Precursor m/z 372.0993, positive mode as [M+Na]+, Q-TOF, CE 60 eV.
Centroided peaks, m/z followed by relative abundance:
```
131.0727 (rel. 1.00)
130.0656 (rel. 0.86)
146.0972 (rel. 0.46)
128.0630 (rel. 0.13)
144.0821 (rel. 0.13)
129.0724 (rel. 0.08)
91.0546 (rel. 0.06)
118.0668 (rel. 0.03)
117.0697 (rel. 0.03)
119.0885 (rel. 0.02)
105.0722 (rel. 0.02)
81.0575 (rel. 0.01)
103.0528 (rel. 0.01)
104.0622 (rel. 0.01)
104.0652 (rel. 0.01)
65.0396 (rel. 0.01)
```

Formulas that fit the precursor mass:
C16H19N3O4S (+1.3 ppm), C13H20FN3O5S (-2.0 ppm), C21H16FNO3 (-3.8 ppm), C10H22Cl2FN5O3 (+4.9 ppm), C10H19ClF3N5O3 (-7.9 ppm); 85 CHNOPSFCl formulas within 10 ppm
Provide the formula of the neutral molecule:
C16H19N3O4S
Informative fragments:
91.0546 = benzyl/tropylium
Putative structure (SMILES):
CCOC(=O)c1cn[nH]c1S(=O)(=O)N1CCCc2cc(C)ccc21
